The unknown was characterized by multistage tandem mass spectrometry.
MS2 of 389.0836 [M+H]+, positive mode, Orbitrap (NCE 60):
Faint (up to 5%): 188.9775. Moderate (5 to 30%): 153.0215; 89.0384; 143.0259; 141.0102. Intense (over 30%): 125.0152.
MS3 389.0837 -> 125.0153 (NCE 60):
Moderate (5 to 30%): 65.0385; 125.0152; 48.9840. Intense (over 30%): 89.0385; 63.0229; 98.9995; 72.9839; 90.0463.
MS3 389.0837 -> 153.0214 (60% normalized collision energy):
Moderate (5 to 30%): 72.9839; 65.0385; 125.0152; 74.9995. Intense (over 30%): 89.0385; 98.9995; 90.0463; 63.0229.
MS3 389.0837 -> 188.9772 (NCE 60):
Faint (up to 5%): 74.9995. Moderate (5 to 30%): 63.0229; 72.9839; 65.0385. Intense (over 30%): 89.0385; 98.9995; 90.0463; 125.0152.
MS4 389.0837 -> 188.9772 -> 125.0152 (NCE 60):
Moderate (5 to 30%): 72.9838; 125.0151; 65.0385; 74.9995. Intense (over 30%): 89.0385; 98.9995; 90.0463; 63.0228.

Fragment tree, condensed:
C18H18ClN4O2S+ -(C11H12N4O2S)-> C7H6Cl+
C18H18ClN4O2S+ -(C11H12N4)-> C7H6ClO2S+ -(O2S)-> C7H6Cl+
- Formula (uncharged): C18H17ClN4O2S
- Structure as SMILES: Cc1ccc(Cl)cc1S(=O)(=O)N1CC(n2cc(-c3ccccc3)nn2)C1
